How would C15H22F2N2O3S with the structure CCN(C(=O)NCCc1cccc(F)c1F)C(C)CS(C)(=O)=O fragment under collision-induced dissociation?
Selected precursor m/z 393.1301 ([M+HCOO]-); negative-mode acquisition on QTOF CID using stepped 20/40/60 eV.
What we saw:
- Dominant (over 30%): 87.0561 [C3H7N2O-], 227.1002 [C11H13F2N2O-], 136.0567 [C8H7FN-], 127.0367 [C7H5F2-]
- Intermediate (5 to 30%): 119.0175 [C4H7O2S-], 207.0947
- Minor (up to 5%): 103.9933, 134.0397 [C8H5FN-]
CCS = 184.3
